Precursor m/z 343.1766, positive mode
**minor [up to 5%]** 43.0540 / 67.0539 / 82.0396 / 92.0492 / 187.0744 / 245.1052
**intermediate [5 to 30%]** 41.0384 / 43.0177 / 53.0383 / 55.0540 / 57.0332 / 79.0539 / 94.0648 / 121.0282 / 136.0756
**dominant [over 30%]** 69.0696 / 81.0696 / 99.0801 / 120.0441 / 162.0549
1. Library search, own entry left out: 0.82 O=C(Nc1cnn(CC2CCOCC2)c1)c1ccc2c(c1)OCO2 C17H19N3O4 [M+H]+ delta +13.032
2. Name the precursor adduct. [M+H]+
3. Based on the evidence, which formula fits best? C18H22N4O3
4. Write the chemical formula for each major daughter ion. 162.0549 C9H8NO2+; 120.0441 C7H6NO+; 99.0801 C6H11O+; 81.0696 C6H9+; 79.0539 C6H7+; 69.0696 C5H9+; 57.0332 C3H5O+; 43.0177 C2H3O+
5. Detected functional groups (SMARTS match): amide, benzene ring, pyrazole
6. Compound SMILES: CC(=O)Nc1ccc(C(=O)Nc2cnn(CC3CCOCC3)c2)cc1
7. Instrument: Orbitrap ID-X
8. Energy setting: NCE 60%
